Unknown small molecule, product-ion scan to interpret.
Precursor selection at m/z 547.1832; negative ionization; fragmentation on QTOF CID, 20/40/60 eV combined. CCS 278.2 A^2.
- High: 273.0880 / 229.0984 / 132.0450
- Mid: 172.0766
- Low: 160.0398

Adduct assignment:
[2M-H]-
Calculate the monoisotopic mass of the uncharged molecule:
274.0954
Ion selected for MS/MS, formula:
C28H27N4O8-
Give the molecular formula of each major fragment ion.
273.0880 C14H13N2O4-; 229.0984 C13H13N2O2-; 160.0398 C9H6NO2-; 132.0450 C8H6NO-
Which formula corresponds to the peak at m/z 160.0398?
C9H6NO2-
Provide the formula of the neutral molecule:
C14H14N2O4
RDBE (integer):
9
Structure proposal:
Cc1ccc2oc(C(=O)N3CCCC3C(=O)O)cc2n1
